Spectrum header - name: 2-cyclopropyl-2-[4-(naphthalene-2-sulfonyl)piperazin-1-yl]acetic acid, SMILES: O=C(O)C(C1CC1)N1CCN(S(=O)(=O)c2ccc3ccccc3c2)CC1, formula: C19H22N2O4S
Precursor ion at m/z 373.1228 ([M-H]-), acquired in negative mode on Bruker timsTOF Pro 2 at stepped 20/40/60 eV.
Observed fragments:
127.054:27 143.048:9 191.018:48 329.132:33 373.123:100
